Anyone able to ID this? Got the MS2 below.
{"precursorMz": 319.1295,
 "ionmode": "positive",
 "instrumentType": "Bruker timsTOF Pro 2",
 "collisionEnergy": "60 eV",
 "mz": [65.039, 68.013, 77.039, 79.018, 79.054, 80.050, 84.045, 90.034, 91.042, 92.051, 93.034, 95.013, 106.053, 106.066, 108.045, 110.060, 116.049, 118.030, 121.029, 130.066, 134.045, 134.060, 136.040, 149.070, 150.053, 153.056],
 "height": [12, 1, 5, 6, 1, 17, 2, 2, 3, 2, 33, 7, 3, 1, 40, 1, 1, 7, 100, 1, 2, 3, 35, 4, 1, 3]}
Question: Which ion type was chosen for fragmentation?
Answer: [M+H]+
Question: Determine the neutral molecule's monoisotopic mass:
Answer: 318.1216
Question: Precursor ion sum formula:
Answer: C16H19N2O5+
Question: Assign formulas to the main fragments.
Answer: 136.040 C7H6NO2+; 121.029 C7H5O2+; 108.045 C6H6NO+
Question: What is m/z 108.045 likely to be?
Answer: C6H6NO+
Question: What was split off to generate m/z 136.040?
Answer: C9H13NO3
Question: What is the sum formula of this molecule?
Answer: C16H18N2O5
Question: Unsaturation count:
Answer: 9
Question: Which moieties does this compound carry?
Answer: ester, amide, methoxy, pyridine, furan
Question: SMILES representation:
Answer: COC(=O)c1cc(CN(C)C(=O)c2ccc(O)nc2C)oc1C
Question: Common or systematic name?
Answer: methyl 5-{[1-(6-hydroxy-2-methylpyridin-3-yl)-N-methylformamido]methyl}-2-methylfuran-3-carboxylate
